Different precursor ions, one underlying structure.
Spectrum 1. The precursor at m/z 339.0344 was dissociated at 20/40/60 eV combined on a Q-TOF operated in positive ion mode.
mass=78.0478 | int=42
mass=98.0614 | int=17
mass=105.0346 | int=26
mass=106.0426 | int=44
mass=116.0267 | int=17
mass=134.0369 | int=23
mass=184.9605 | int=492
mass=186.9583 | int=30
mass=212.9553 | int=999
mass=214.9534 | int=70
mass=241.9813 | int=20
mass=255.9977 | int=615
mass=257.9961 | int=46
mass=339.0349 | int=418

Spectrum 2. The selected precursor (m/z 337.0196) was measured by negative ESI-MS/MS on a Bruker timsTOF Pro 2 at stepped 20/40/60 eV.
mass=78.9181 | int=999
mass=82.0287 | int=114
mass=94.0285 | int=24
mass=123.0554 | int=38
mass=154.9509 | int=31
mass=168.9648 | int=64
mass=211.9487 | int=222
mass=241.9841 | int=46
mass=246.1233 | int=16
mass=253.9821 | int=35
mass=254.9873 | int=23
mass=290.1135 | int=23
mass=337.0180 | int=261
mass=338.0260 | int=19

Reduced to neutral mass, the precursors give 338.0271 from 339.0344 as [M+H]+; 338.0269 from 337.0196 as [M-H]-.
Formula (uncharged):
C14H15BrN2O3
Write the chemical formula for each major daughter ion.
from the [M-H]- precursor, 241.9841 C9H9BrNO2-; 211.9487 C8H5BrO2-; 168.9648 C7H6Br-; 82.0287 C4H4NO-; 78.9181 Br-
Identity:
3-bromo-4-({methyl[(5-methyl-1,2-oxazol-3-yl)methyl]amino}methyl)benzoic acid
Write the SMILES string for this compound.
Cc1cc(CN(C)Cc2ccc(C(=O)O)cc2Br)no1
